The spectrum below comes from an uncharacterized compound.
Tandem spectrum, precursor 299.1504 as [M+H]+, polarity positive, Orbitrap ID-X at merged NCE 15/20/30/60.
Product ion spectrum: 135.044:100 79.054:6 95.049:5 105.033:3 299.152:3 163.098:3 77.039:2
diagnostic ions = 135.044 = methylenedioxybenzyl or methoxybenzoyl, 77.039 = phenyl
formula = C16H18N4O2
rdbe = 10
groups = tertiary amine, benzene ring, piperazine, pyrimidine
name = piribedil
smiles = c1cnc(N2CCN(Cc3ccc4c(c3)OCO4)CC2)nc1
